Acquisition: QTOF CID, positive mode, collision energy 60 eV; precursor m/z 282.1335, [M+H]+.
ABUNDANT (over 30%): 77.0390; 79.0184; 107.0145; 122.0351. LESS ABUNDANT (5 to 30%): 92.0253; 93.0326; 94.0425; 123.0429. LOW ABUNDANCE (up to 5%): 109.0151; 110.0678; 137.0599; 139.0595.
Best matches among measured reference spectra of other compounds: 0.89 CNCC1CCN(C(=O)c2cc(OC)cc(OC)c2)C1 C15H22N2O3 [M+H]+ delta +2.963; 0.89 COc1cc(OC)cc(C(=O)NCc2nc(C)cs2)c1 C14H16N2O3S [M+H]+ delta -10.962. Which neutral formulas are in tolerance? C14H19NO5 (-0.4 ppm), C8H20N5O4P (+3.3 ppm), C12H24FNOS2 (-7.5 ppm), C18H19NS (+8.5 ppm), C8H17F2N7S (+10.0 ppm); 17 CHNOPSFCl formulas within 10 ppm. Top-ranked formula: C14H19NO5. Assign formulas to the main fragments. 122.0351 C7H6O2+; 94.0425 C6H6O+; 77.0390 C6H5+. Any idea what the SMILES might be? CCCOC(=O)CNC(=O)c1cc(OC)cc(OC)c1.
